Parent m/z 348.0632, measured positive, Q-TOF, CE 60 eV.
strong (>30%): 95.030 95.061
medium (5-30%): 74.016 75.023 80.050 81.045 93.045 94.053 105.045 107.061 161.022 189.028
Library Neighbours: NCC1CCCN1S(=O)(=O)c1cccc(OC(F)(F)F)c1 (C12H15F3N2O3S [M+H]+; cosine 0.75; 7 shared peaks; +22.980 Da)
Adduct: [M+H]+
Formula: C13H12F3N3O3S
Precursor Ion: C13H13F3N3O3S+
Fragments: 161.022 C7H4F3O+; 95.061 C5H7N2+; 75.023 C6H3+
Smiles: O=S(=O)(c1ccc(OC(F)(F)F)cc1)N1CC(c2cc[nH]n2)C1
